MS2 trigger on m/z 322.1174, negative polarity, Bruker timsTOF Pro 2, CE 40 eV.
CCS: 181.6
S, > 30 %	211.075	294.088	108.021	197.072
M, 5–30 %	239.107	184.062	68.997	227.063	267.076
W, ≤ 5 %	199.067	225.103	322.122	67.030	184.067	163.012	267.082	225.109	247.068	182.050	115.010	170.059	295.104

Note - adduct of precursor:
[M-H]-
Assigned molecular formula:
C16H16F3N3O
What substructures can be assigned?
amide, benzene ring, pyrazole, trifluoromethyl
Structural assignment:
O=C(Nc1cnn(CC(F)(F)F)c1)c1ccc(C2CCC2)cc1
